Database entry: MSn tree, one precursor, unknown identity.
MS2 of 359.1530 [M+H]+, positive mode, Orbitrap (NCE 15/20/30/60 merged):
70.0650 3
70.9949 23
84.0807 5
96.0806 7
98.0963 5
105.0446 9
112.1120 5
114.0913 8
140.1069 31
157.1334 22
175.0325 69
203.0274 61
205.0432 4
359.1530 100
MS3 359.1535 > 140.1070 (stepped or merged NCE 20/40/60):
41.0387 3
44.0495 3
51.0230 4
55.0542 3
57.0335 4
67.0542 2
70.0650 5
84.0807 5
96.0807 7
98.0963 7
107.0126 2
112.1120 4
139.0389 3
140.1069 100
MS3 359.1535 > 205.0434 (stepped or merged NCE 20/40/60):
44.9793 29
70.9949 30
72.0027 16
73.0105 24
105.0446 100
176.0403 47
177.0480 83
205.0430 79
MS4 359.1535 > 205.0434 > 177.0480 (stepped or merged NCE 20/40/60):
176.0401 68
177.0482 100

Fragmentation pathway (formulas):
C18H23N4O2S+ -(C10H9N3OS)-> C8H14NO+
C18H23N4O2S+ -(C8H14N2O)-> C10H9N2OS+ -(CO)-> C9H9N2S+
1. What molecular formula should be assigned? C18H22N4O2S
2. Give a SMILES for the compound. O=C(Cc1csc(-c2ccccn2)n1)NCC1CN2CCCC2CO1
